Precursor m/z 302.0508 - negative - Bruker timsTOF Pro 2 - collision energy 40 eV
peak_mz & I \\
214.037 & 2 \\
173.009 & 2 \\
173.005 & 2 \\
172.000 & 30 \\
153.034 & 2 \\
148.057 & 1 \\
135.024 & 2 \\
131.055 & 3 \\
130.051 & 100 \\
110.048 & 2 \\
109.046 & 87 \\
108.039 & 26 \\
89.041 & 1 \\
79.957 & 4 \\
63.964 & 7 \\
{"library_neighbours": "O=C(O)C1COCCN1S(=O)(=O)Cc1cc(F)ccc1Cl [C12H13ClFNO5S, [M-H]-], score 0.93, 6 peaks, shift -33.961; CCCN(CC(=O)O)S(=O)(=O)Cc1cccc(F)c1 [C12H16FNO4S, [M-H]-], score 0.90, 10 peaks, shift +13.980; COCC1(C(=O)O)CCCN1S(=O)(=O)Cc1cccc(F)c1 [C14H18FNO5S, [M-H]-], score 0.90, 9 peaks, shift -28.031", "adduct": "[M-H]-", "formula": "C12H14FNO5S", "fragments": "172.000 C7H5FO2S-, 130.051 C5H8NO3-, 109.046 C7H6F-, 108.039 C7H5F-, 79.957 O3S-, 63.964 O2S-", "groups": "carboxylic acid, sulfonamide, benzene ring, morpholine, aryl fluoride", "smiles": "O=C(O)C1COCCN1S(=O)(=O)Cc1cccc(F)c1"}
